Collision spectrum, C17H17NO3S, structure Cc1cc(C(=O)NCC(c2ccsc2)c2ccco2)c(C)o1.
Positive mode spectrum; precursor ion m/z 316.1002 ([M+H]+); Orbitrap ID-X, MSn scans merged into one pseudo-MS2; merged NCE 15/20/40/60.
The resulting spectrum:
strong (>30%): 43.018 [C2H3O+] 97.065 [C6H9O+] 109.011 [C6H5S+] 123.044 [C7H7O2+] 140.070 [C7H10NO2+] 177.037 [C10H9OS+]
medium (5-30%): 44.013 [CH2NO+] 53.039 [C4H5+] 65.038 [C5H5+] 81.033 [C5H5O+] 93.033 [C6H5O+] 97.011 [C5H5S+] 115.054 134.018 [C8H6S+] 149.042 [C9H9S+] 152.070 [C8H10NO2+] 316.100 [C17H18NO3S+]
weak (<5%): 105.070 110.990 116.062
